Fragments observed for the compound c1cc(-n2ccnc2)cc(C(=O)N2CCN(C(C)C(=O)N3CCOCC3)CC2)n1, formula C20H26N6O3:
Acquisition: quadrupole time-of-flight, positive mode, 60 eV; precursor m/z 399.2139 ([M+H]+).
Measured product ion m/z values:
97.0765 | 4 = C5H9N2+
111.0918 | 9 = C6H11N2+
112.1000 | 38 = C6H12N2+
117.0453 | 9 = C7H5N2+
144.0560 | 100 = C8H6N3+
162.0668 | 10 = C8H8N3O+
171.0670 | 33 = C9H7N4+
172.0507 | 7 = C9H6N3O+
184.0872 | 7
211.0987 | 20 = C12H11N4+
213.0771 | 3 = C11H9N4O+
215.0933 | 33 = C11H11N4O+
241.1092 | 30 = C13H13N4O+
Ion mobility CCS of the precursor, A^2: 207.0
